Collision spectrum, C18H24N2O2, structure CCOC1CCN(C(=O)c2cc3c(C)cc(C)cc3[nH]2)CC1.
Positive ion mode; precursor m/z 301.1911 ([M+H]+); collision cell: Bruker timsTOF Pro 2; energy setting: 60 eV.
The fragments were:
m/e | 84.081 | 91.054 | 115.054 | 117.070 | 144.081 | 172.076
Relative intensity | 4 | 7 | 8 | 100 | 15 | 7
ion | C5H10N+ | - | C9H7+ | - | C10H10N+ | C11H10NO+
Collision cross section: 178.7
